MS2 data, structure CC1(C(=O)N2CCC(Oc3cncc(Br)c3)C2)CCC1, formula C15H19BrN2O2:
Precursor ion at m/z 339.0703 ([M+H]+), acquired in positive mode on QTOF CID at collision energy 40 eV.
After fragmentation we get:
mass/charge	relative abundance (%)
69.0702	3
70.0656	3
94.0292	3
95.0368	4
110.0967	2
126.0922	3
138.0917	16
166.1234	16
173.9555	100
